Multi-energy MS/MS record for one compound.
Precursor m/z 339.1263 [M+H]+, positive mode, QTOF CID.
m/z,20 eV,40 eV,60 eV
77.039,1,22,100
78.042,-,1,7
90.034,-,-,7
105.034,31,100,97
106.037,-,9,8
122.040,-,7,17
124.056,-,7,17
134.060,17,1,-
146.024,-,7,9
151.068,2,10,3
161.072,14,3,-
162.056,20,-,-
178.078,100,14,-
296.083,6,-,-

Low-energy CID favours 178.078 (C9H9FN3+), whereas high-energy CID favours 77.039 (C6H5+).
- Main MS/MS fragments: 178.078 C9H9FN3+, 162.056 C9H8NO2+, 134.060 C8H8NO+, 105.034 C7H5O+, 77.039 C6H5+
- State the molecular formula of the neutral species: C18H15FN4O2
- Write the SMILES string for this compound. N(C(=O)CNC(=O)c1ccccc1)c1cnn(-c2ccccc2F)c1
